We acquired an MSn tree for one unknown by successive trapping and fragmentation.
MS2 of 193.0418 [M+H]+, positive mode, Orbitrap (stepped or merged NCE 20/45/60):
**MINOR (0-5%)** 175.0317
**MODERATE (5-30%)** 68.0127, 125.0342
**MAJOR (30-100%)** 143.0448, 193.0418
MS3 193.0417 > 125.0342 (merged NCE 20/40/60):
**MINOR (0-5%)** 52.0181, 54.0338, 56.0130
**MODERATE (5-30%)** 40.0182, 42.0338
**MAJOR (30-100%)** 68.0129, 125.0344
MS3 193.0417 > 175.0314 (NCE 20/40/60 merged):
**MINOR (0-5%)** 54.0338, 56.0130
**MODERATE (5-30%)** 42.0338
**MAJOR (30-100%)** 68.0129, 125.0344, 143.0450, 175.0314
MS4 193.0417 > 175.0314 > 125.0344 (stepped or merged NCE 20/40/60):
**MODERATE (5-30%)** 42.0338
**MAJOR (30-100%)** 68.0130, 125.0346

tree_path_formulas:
C6H7F2N2O3+ -(CH2F2O)-> C5H5N2O2+
C6H7F2N2O3+ -(H2O)-> C6H5F2N2O2+ -(CF2)-> C5H5N2O2+
{"formula": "C6H6F2N2O3", "smiles": "Cn1nc(C(=O)O)cc1OC(F)F"}
